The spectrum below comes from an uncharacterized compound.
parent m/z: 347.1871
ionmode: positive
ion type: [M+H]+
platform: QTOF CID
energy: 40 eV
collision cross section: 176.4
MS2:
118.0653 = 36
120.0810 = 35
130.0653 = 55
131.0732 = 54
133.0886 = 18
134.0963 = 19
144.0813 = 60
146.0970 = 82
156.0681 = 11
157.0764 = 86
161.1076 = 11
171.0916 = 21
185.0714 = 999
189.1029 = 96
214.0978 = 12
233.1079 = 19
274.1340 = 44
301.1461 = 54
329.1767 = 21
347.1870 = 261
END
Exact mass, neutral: 346.1794
Exercise: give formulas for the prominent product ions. 301.1461 C19H17N4+, 189.1029 C11H13N2O+, 185.0714 C11H9N2O+, 157.0764 C10H9N2+, 146.0970 C10H12N+, 144.0813 C10H10N+, 131.0732 C9H9N+, 130.0653 C9H8N+
Write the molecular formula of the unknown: C21H22N4O
What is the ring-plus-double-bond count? 13
Predicted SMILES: Cc1ccncc1C1CCN(C(=O)c2ccc(-n3cccn3)c(C)c2)C1
